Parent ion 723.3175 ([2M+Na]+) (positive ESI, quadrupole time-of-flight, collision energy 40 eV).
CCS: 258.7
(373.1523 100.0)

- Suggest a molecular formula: C21H22N2O3
